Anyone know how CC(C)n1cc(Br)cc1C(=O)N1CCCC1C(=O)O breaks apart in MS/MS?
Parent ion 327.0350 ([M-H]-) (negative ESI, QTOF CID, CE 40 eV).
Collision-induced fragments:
tall: [143.945, 78.919, 240.998]
short: [96.044, 203.121, 188.093]
Collision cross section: 167.8
